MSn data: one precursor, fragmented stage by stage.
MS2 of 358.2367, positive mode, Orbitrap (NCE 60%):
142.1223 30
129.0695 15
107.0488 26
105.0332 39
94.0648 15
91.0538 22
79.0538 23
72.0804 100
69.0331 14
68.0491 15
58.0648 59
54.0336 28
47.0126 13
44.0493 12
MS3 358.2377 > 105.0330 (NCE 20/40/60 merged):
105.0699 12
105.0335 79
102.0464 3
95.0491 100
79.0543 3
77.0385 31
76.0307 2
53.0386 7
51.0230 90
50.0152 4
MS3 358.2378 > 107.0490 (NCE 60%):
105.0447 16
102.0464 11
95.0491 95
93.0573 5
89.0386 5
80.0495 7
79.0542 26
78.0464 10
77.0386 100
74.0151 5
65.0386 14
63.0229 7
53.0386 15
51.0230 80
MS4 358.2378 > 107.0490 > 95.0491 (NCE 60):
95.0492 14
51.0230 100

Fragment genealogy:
C22H32NO3+ -(C15H27NO2)-> C7H5O+
C22H32NO3+ -(C15H25NO2)-> C7H7O+ -(C)-> C6H7O+
- Name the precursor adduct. [M+H]+
- Molecular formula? C22H31NO3
- Chemotaxonomic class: Benzenoids > Benzene and substituted derivatives
- What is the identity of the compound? oxybutynin
- Any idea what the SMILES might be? CCN(CC)CC#CCOC(=O)C(O)(c1ccccc1)C1CCCCC1
